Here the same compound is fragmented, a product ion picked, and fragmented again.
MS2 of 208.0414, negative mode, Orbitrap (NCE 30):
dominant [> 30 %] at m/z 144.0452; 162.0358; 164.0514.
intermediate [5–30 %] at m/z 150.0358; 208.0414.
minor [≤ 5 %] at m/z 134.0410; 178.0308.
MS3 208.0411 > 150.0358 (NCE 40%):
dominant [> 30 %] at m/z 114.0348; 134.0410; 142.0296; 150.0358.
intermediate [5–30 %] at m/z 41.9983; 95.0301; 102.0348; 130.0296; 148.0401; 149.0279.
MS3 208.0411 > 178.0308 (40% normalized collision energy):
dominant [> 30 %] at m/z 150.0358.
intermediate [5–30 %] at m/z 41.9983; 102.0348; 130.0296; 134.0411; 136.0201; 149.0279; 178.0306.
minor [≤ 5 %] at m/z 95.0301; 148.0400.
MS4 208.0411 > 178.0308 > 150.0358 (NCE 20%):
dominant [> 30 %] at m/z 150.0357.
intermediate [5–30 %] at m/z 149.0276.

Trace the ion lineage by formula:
C10H7FNO3- -(C2H2O2)-> C8H5FNO-
C10H7FNO3- -(CH2O)-> C9H5FNO2- -(CO)-> C8H5FNO-
ADDUCT	[M-H]-
FORMULA	C10H8FNO3
SMILES	O=C1CCc2cc(C(=O)O)c(F)cc2N1
